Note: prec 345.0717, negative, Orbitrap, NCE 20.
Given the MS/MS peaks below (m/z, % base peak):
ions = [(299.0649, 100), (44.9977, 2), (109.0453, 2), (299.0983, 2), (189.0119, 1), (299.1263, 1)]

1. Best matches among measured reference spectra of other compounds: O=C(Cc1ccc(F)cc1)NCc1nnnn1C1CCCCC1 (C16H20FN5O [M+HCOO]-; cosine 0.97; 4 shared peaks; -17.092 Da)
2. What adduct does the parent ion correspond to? [M+HCOO]-
3. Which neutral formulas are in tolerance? C9H13N6O4P (-0.3 ppm), C16H13FN2OS (+0.8 ppm), C7H14ClFN6O4 (-4.7 ppm), C14H18FO2PS (-4.7 ppm); 24 CHNOPSFCl formulas within 5 ppm
4. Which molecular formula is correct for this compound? C16H13FN2OS
5. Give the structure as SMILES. Cc1nc2ccc(NC(=O)Cc3ccc(F)cc3)cc2s1
